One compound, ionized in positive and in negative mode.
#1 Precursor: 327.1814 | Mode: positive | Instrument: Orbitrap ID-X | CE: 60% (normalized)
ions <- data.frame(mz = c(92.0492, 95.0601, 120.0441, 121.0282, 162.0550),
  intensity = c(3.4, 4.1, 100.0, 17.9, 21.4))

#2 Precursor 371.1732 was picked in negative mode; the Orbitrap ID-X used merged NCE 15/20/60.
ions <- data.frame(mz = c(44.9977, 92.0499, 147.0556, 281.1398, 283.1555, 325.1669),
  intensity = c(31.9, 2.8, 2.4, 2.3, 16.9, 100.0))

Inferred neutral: 326.1741 from 327.1814 as [M+H]+, 326.1750 from 371.1732 as [M+HCOO]-
FORMULA: C18H22N4O2
FRAGMENTS: from the [M+H]+ precursor, 162.0550 C9H8NO2+; 120.0441 C7H6NO+; 95.0601 C5H7N2+; 92.0492 C6H6N+
SMILES: CC(=O)Nc1ccc(C(=O)N2CCCC(c3cnn(C)c3)C2)cc1
